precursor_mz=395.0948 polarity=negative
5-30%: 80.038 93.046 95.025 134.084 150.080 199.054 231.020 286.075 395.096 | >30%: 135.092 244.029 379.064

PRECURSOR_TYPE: [M-H]-. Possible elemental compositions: C10H20F3N4O7P (-0.2 ppm), C17H21ClN4O3S (-0.5 ppm), C13H19F2N4O6P (+2.6 ppm); 200 CHNOPSFCl formulas within 10 ppm. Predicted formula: C17H21ClN4O3S. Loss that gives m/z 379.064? CH4. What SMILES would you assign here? CC1CCCc2nc(S(=O)(=O)Nc3cc(Cl)ccc3C(=O)N(C)C)cn21. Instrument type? Bruker timsTOF Pro 2. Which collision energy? 60 eV. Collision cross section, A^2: 193.0.
